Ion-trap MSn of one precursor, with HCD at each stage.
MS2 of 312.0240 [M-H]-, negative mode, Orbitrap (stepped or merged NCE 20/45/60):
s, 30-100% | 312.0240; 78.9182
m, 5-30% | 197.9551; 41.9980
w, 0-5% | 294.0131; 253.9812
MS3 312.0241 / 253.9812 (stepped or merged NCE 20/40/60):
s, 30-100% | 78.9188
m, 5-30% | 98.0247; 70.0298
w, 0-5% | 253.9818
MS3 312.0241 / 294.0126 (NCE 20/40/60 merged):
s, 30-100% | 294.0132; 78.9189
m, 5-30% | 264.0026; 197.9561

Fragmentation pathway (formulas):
C13H15BrNO3-, minus C3H6O gives C10H9BrNO2-
C13H15BrNO3-, minus H2O gives C13H13BrNO2-
Q: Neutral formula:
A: C13H16BrNO3
Q: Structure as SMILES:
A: O=C(NCC1(O)CCOCC1)c1cccc(Br)c1
